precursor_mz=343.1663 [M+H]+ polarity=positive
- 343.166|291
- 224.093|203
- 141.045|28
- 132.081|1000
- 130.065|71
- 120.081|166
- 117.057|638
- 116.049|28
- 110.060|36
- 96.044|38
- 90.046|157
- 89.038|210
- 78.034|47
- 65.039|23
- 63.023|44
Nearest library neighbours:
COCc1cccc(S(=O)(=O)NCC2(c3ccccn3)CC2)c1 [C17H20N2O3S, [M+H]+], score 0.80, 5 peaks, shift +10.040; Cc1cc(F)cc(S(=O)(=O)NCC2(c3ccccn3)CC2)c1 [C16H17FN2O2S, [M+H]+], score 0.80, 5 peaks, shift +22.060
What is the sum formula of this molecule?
C20H18N6
Give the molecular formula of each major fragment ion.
132.081 C9H10N+, 117.057 C8H7N+, 89.038 C7H5+
Degree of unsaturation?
15
Structure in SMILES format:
c1(C2CCN(c3ncnc4c3cnn4-c3ccccc3)C2)ccccn1
Substance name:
2-(1-{1-phenyl-1H-pyrazolo[3,4-d]pyrimidin-4-yl}pyrrolidin-3-yl)pyridine
MS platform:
Orbitrap ID-X, MSn scans merged into one pseudo-MS2
Energy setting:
stepped or merged NCE 20/40/45/60
